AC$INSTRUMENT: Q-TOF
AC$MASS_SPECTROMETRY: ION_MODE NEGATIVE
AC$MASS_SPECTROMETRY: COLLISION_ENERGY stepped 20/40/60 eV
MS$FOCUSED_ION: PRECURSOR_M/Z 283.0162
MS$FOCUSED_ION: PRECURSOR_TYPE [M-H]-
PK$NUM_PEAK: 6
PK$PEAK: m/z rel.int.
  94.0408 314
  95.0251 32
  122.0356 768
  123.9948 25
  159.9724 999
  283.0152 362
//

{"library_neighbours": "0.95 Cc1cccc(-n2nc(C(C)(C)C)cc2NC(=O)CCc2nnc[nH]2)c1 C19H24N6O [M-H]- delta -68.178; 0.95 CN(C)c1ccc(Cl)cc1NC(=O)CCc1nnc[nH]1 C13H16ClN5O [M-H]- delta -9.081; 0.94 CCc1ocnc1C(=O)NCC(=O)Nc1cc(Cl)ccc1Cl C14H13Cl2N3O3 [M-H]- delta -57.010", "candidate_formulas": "C11H10Cl2N4O (+1.1 ppm), C10H10ClN4O2P (+1.7 ppm), C12H2F2N6O (-8.2 ppm); 58 CHNOPSFCl formulas within 10 ppm", "formula": "C11H10Cl2N4O", "smiles": "O=C(CCc1nnc[nH]1)Nc1ccc(Cl)c(Cl)c1"}
